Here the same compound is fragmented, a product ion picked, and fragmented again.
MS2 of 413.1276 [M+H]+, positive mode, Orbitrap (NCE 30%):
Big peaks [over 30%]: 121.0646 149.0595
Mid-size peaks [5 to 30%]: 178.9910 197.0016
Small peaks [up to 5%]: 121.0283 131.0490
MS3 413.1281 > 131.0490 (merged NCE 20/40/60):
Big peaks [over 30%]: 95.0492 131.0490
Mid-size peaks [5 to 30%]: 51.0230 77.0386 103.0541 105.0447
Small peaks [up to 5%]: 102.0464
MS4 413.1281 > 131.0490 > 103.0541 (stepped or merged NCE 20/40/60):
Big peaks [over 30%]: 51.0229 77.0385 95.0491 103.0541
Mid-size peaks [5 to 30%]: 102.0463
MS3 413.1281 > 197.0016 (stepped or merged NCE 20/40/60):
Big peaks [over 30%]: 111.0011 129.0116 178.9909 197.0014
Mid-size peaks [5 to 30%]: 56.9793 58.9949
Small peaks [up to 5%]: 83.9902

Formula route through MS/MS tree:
C20H21N4O4S+ -(C11H14N4O3S)-> C9H7O+ -(CO)-> C8H7+
1. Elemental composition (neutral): C20H20N4O4S
2. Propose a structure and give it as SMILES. CCOc1ccccc1C(=O)N1CCN(C(=O)c2cnc3sccn3c2=O)CC1
